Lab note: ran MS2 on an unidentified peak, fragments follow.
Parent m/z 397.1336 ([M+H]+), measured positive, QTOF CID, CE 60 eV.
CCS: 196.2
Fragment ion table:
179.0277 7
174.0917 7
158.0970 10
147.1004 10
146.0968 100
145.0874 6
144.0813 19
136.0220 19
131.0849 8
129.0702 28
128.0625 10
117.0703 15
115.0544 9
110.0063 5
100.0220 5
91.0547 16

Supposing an [M+H]+ ion, M works out to 397.1336 - 1.0073 = 396.1263 Da.
Exam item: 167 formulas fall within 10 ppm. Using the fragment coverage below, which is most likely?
C13H26ClN6O2PS -0.2 ppm, 95%
C12H22ClFN8O2S +1.1 ppm, 95%
C17H21FN4O4S -1.1 ppm, 95%
C20H20N4O3S +1.8 ppm, 95%
Tie-break: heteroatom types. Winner C20H20N4O3S (+1.8 ppm, RDBE 13); runner-up C17H21FN4O4S needs more element kinds.
Main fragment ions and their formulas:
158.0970 C11H12N+, loss of C9H9N3O3S
146.0968 C10H12N+, loss of C10H9N3O3S
144.0813 C10H10N+, loss of C10H11N3O3S
131.0849 C10H11+, loss of C10H10N4O3S
129.0702 C10H9+, loss of C10H12N4O3S
128.0625 C10H8+, loss of C10H13N4O3S
117.0703 C9H9+, loss of C11H12N4O3S
115.0544 C9H7+, loss of C11H14N4O3S
91.0547 C7H7+, loss of C13H14N4O3S
Proposed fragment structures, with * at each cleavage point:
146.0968 *N1CCC(*)(c2ccccc2)C1
144.0813 *N1CCC(*)(c2ccccc2)C1
Taken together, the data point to 3-phenyl-1-{3-[3-(thiophen-2-yl)-1,2,4-oxadiazol-5-yl]propanoyl}pyrrolidine-3-carboxamide (C20H20N4O3S; NC(=O)C1(c2ccccc2)CCN(C(=O)CCc2nc(-c3cccs3)no2)C1).
